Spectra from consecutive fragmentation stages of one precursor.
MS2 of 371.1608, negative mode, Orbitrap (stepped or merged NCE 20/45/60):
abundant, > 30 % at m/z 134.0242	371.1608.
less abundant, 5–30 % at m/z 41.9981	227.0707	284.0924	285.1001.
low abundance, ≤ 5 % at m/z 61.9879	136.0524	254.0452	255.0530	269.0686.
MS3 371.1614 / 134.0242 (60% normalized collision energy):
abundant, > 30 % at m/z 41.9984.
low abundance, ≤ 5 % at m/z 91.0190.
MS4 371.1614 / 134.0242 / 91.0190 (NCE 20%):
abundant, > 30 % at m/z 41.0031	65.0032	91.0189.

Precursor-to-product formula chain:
C20H23N2O5-, minus C13H19NO3 gives C7H4NO2-, minus CHNO gives C6H3O-
Q: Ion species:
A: [M-H]-
Q: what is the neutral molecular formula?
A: C20H24N2O5
Q: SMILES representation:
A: COc1cc(C(=O)Nc2cccc(OCC(=O)N(C)C)c2)cc(OC)c1C
